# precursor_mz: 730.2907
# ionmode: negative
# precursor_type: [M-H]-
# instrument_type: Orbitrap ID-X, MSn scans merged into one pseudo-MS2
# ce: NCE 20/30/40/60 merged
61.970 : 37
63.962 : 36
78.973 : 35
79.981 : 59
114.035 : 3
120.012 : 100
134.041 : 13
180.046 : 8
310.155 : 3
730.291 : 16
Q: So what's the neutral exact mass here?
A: 731.3000
Q: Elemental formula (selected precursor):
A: C35H45FN5O9S-
Q: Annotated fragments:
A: 120.012 C3H6NO2S-, 79.981 H2NO2S-, 61.970 NOS-
Q: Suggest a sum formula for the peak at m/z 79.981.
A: H2NO2S-
Q: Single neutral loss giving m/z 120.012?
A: C32H39FN4O7
Q: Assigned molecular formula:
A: C35H46FN5O9S
Q: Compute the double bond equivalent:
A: 15
Q: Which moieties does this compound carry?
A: amide, lactam, sulfonamide, carbamate, benzene ring, pyrrolidine, aryl fluoride
Q: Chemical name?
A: Danoprevir
Q: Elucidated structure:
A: CC(C)(C)OC(=O)NC1CCCCCC=CC2CC2(C(=O)NS(=O)(=O)C2CC2)NC(=O)C2CC(OC(=O)N3Cc4cccc(F)c4C3)CN2C1=O
